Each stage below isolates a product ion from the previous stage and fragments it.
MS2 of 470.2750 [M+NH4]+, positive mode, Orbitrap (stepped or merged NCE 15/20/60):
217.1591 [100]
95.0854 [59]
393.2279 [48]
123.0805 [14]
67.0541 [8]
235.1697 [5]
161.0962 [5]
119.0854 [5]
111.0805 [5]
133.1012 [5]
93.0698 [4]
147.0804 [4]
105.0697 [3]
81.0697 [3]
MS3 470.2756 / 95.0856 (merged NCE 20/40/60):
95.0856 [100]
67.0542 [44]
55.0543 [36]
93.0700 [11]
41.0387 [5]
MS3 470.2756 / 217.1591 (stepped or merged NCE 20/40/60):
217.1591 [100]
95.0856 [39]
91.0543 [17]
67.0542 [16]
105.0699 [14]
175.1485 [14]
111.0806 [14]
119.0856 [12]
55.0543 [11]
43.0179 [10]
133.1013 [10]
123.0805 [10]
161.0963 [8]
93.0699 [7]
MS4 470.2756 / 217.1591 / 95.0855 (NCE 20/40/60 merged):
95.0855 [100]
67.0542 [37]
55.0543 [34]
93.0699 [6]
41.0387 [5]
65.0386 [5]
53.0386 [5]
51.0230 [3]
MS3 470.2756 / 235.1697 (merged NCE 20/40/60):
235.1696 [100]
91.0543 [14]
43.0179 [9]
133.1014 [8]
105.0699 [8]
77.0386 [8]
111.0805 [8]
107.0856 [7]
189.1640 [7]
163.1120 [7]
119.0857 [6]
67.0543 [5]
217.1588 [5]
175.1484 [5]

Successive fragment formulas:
C24H40NO8+, minus C17H29NO8 gives C7H11+
C24H40NO8+, minus C9H19NO7 gives C15H21O+, minus C8H10O gives C7H11+
C24H40NO8+, minus C9H17NO6 gives C15H23O2+
Anyone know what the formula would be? C24H36O8
So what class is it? Prenol lipids / Sesquiterpenoids
Structural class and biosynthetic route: Terpenoids; Sesquiterpenoids; Eudesmane sesquiterpenoids
What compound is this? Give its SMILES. CC(=O)OC(C)C(C)(O)C(=O)OC1CCC2(C)CC(=O)C(=C(C)C)CC2C1(C)OC(C)=O
